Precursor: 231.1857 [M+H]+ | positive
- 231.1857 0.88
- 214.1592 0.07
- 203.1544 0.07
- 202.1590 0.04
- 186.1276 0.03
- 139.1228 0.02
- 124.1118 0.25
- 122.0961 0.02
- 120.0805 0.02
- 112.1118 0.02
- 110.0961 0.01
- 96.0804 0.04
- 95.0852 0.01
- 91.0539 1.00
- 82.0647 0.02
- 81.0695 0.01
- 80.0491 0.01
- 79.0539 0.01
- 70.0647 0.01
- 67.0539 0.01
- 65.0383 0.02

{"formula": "C15H22N2", "precursor_ion": "C15H23N2+", "fragments": "214.1592 C15H20N+; 203.1544 C13H19N2+; 202.1590 C14H20N+; 124.1118 C8H14N+; 91.0539 C7H7+", "diagnostic_ions": "91.0539 = benzyl/tropylium", "groups": "secondary amine; tertiary amine; benzene ring; piperidine; pyrrolidine", "smiles": "c1ccc(CN2CCCCC23CCNC3)cc1", "instrument": "Orbitrap ID-X", "collision_energy": "stepped or merged NCE 20/45/60"}
